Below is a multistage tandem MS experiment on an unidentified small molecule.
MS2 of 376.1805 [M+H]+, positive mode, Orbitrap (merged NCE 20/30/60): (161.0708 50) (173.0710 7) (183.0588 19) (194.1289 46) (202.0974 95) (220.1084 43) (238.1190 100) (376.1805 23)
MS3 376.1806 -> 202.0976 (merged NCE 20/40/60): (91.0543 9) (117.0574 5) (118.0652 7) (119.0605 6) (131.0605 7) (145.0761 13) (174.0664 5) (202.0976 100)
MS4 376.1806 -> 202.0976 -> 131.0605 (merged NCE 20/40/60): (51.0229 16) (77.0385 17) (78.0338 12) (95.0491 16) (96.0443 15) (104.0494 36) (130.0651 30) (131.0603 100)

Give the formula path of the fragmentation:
C18H26N5O2S+ -(C7H14N2OS)-> C11H12N3O+ -(C3H5NO)-> C8H7N2+
Based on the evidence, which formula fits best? C18H25N5O2S. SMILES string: CC(=O)NCC1CCn2ncc(C(=O)Nc3ncc(C(C)(C)C)s3)c2C1.
